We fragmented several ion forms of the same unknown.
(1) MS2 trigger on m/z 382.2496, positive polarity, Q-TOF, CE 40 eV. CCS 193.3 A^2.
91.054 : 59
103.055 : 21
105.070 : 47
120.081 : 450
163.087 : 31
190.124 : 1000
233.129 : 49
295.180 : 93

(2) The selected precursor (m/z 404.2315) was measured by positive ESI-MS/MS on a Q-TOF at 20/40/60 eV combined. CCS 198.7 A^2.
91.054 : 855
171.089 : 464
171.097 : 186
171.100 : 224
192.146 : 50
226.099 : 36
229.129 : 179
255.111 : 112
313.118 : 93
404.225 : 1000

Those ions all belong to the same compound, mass 381.2423 from 382.2496 as [M+H]+, 381.2423 from 404.2315 as [M+Na]+.
{"formula": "C23H31N3O2", "fragments": "from the [M+Na]+ precursor, 255.111 C13H16N2NaO2+, 229.129 C12H18N2NaO+, 171.100 C7H13N3O2+, 171.089 C9H12N2Na+, 91.054 C7H7+", "name": "1-[2-(morpholin-4-yl)-1-phenylethyl]-3-(4-phenylbutan-2-yl)urea", "smiles": "CC(CCc1ccccc1)NC(=O)NC(CN1CCOCC1)c1ccccc1"}
